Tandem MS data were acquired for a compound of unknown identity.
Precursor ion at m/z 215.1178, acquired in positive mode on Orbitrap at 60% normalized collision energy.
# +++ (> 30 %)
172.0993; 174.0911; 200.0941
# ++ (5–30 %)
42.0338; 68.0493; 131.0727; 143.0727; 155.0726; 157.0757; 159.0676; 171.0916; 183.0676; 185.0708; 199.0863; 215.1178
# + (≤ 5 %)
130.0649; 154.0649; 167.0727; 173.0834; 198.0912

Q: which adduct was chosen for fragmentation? [M+H]+. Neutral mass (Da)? 214.1106. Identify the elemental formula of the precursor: C13H15N2O+. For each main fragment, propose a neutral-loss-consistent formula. 200.0941 C12H12N2O+, 174.0911 C11H12NO+, 172.0993 C11H12N2+. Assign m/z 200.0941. C12H12N2O+. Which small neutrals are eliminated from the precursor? CH3 (a methyl radical) to 200.0941; C2H3N (acetonitrile) to 174.0911. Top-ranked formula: C13H14N2O. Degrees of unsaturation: 8. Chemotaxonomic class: Alkaloids and derivatives / Harmala alkaloids. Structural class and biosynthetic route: Alkaloids > Tryptophan alkaloids > Carboline alkaloids. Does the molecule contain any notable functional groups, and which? methoxy; benzene ring; indole. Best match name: harmaline. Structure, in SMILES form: COc1ccc2c3c([nH]c2c1)C(C)=NCC3. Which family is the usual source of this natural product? Nitrariaceae.
